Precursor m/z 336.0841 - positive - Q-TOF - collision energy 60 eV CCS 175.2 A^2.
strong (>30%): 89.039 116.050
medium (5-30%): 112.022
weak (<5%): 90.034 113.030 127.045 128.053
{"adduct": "[M+H]+", "neutral_mass": "335.0762", "fragments": "128.053 C6H10NS+; 127.045 C6H9NS+; 116.050 C8H6N+; 112.022 C5H6NS+; 89.039 C7H5+", "formula": "C15H17N3O2S2", "smiles": "CCc1cnc(CCNS(=O)(=O)Cc2cccc(C#N)c2)s1"}
